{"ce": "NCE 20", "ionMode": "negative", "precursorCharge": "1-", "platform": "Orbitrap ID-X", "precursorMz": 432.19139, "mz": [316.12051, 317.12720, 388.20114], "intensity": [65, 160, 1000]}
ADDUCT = [M-H]-
FORMULA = C25H27N3O4
FRAGMENTS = 388.20114 C24H26N3O2-; 317.12720 C20H17N2O2-; 316.12051 C20H16N2O2-
RDBE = 14
CLASS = Camptothecins
SMILES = CCC1(O)C(=O)OCc2c1cc1n(c2=O)Cc2c-1nc1ccccc1c2CCNC(C)C
NAME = Belotecan
